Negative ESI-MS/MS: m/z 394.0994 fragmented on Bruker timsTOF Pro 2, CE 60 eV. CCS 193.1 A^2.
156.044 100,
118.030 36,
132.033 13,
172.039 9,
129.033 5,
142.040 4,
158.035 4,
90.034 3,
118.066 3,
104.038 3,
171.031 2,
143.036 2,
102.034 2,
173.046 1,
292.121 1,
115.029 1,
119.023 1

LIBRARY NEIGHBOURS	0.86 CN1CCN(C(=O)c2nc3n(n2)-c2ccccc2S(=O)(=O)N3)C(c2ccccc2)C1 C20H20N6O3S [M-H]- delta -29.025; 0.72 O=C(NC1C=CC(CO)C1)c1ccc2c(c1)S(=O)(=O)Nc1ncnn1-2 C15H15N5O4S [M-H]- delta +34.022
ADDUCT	[M-H]-
CANDIDATE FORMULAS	C14H21NO12 (+0.8 ppm), C10H19FN9O3PS (+3.4 ppm), C19H17N5O3S (+3.7 ppm); 164 CHNOPSFCl formulas within 10 ppm
FORMULA	C19H17N5O3S
FRAGMENTS	132.033 C5H2N5-
SMILES	c12ccccc1-n1nc(C(=O)N3CCCC3c3ccccc3)nc1NS2(=O)=O
